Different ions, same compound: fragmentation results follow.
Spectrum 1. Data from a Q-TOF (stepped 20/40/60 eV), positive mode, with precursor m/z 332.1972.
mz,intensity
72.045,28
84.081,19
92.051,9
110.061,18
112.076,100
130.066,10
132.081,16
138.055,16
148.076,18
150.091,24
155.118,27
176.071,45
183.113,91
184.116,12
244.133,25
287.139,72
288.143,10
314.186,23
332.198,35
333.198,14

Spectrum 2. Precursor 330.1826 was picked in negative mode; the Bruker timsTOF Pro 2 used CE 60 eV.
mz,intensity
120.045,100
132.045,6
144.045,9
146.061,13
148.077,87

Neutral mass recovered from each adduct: 331.1899 from 332.1972 as [M+H]+; 331.1899 from 330.1826 as [M-H]-.
Formula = C18H25N3O3
Fragments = from the [M-H]- precursor, 148.077 C9H10NO-, 146.061 C9H8NO-, 144.045 C9H6NO-, 132.045 C8H6NO-, 120.045 C7H6NO-
Smiles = CN(C)C(=O)N1CCC(C(=O)N2CCCc3cccc(O)c32)CC1
